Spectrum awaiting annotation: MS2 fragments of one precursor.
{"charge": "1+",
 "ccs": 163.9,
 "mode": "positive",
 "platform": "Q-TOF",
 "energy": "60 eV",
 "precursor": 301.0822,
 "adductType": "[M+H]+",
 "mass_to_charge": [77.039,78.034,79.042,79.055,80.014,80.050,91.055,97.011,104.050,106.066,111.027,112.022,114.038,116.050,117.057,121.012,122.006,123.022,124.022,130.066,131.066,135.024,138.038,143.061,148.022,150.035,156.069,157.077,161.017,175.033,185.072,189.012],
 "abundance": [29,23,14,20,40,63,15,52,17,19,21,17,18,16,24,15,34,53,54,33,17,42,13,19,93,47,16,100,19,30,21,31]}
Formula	C13H14F2N2O2S
Groups	thiophene
Smiles	Cc1ccc(-c2ccc(=O)n(CCOCC(F)F)n2)s1
